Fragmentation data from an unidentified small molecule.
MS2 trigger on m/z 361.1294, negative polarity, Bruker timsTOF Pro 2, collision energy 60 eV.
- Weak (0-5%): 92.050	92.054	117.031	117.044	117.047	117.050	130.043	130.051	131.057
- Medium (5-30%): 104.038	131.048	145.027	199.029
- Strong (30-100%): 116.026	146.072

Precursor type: [M-H]-. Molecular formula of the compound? C18H17F3N4O. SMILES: Cc1cc(C(=O)NC(C)c2cccc(C(F)(F)F)c2)c2cnn(C)c2n1.
